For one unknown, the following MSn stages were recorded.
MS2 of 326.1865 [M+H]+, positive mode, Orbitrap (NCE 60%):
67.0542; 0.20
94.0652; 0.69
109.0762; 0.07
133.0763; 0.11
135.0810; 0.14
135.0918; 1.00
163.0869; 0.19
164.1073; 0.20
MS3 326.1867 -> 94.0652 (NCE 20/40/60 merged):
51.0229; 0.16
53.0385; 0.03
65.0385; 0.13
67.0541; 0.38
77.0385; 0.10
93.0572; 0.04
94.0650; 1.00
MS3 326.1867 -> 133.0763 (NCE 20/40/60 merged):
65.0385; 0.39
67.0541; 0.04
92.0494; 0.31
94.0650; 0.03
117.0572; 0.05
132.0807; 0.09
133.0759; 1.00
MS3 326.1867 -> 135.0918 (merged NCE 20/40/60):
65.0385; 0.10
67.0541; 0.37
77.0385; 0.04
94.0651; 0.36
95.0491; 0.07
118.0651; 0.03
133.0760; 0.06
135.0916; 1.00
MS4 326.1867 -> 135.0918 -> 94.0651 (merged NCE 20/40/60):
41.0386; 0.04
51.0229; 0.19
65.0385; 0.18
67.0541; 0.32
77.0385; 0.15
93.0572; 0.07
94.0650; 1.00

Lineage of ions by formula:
C19H24N3O2+ -(C13H16N2O2)-> C6H8N+
C19H24N3O2+ -(C11H15NO2)-> C8H9N2+
C19H24N3O2+ -(C11H13NO2)-> C8H11N2+ -(C2H3N)-> C6H8N+
{"formula": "C19H23N3O2", "smiles": "COc1ccc2c(c1)CCN(C(=O)C1CCc3nc(C)[nH]c3C1)C2", "name": "(6-methoxy-3,4-dihydroisoquinolin-2(1H)-yl)(2-methyl-4,5,6,7-tetrahydro-1H-benzo[d]imidazol-5-yl)methanone"}
